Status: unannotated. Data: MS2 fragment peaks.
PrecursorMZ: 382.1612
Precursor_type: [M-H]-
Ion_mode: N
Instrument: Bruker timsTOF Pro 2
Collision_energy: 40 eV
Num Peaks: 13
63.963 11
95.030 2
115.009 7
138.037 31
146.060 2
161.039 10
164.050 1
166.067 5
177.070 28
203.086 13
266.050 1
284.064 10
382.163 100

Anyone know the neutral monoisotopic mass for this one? 383.1679
Identify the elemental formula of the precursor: C18H25FN3O3S-
Fragmentation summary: 203.086 C8H15N2O2S-; 177.070 C6H13N2O2S-; 138.037 C7H5FNO-
Identify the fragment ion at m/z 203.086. C8H15N2O2S-
Seeing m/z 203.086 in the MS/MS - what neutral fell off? C10H10FNO
Elemental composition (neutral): C18H26FN3O3S
What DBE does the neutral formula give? 7
Present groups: amide, sulfonamide, benzene ring, piperidine, aryl fluoride
Q: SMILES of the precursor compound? O=C(c1ccccc1F)N1CCC(NS(=O)(=O)N2CCCCCC2)CC1
What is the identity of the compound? N-[1-(2-fluorobenzoyl)piperidin-4-yl]azepane-1-sulfonamide
